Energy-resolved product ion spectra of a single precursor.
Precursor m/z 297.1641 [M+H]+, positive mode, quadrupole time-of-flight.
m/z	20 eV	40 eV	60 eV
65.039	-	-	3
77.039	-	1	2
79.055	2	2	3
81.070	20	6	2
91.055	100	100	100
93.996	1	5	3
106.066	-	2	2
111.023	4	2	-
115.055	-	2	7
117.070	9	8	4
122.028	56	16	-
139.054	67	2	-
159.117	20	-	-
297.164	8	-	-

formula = C15H24N2O2S
name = {[(1-benzylcyclobutyl)methyl]sulfamoyl}(ethyl)methylamine
smiles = CCN(C)S(=O)(=O)NCC1(Cc2ccccc2)CCC1
